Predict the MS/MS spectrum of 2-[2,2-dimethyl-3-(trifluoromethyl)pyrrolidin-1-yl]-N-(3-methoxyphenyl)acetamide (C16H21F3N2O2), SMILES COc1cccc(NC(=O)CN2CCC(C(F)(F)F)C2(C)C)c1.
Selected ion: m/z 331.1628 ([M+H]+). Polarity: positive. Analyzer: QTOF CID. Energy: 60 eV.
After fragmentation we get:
74.040 [184] / 77.020 [109] [C3H3F2+] / 77.039 [389] [C6H5+] / 85.045 [110] [C5H6F+] / 91.055 [739] [C7H7+] / 93.070 [392] [C7H9+] / 95.029 [123] / 103.036 [150] [C5H5F2+] / 109.045 [780] / 111.061 [1000] [C7H8F+] / 120.081 [280] [C8H10N+] / 131.067 [162] [C7H9F2+] / 140.088 [616] [C8H11FN+] / 160.094 [671] [C8H12F2N+] / 180.100 [429] [C8H13F3N+]
Ion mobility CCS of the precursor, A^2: 173.9
